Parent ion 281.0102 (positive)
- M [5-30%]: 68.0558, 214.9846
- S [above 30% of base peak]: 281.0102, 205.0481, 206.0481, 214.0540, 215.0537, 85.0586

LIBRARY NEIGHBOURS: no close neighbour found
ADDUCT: [M+Na]+
FORMULA: C11H6N4O2S
SMILES: c1coc(-c2nn3c(-c4ccco4)nnc3s2)c1
INSTRUMENT: Orbitrap ID-X
COLLISION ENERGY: NCE 15/20/60 merged
